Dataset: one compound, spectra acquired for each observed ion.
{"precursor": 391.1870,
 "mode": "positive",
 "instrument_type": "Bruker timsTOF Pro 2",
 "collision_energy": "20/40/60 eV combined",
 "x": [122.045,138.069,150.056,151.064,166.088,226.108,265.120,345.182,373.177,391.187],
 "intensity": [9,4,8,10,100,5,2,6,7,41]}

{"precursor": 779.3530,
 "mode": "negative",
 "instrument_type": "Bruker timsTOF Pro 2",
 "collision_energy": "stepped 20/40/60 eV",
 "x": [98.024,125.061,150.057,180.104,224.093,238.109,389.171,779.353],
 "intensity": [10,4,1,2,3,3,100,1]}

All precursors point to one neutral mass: 390.1797 from 391.1870 as [M+H]+, 390.1801 from 779.3530 as [2M-H]-.
{"formula": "C20H26N2O6", "fragments": "from the [M+H]+ precursor, 373.177 C20H25N2O5+; 345.182 C19H25N2O4+; 166.088 C9H12NO2+; 151.064 C8H9NO2+; 150.056 C8H8NO2+", "smiles": "COc1ccc(N2CC(C(=O)NC3CCC(C(=O)O)CC3)CC2=O)cc1OC"}
